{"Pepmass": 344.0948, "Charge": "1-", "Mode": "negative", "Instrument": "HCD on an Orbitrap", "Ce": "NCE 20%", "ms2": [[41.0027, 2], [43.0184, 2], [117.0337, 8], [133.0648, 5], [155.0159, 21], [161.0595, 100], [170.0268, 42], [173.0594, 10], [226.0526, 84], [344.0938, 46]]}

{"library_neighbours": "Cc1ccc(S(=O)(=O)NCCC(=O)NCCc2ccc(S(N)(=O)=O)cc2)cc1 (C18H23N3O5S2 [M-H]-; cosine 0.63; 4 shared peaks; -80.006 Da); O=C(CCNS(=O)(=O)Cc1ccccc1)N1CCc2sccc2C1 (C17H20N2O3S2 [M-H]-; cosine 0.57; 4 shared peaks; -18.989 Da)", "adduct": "[M-H]-", "candidate_formulas": "C19H12FN5O (-1.5 ppm), C10H23N3O6S2 (-2.2 ppm), C18H19NO4S (-4.1 ppm), C16H13F2N5O2 (-4.8 ppm); 38 CHNOPSFCl formulas within 5 ppm", "formula": "C18H19NO4S", "smiles": "Cc1cccc(S(=O)(=O)NCCC(O)c2cc3ccccc3o2)c1"}
